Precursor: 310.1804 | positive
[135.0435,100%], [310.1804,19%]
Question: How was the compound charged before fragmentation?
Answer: [M+H]+
Question: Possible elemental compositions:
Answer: C20H23NO2 (+0.8 ppm), C10H21F2N7O2 (+2.1 ppm), C15H26F3NS (-2.2 ppm), C12H27N3O4S (+2.9 ppm); 10 CHNOPSFCl formulas within 5 ppm
Question: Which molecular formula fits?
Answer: C20H23NO2
Question: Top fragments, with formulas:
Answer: 135.0435 C8H7O2+
Question: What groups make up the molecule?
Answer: amide; methoxy; benzene ring; piperidine
Question: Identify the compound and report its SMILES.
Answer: COc1ccccc1C(=O)N1CCC(Cc2ccccc2)CC1
Question: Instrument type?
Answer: Orbitrap ID-X
Question: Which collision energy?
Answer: NCE 30
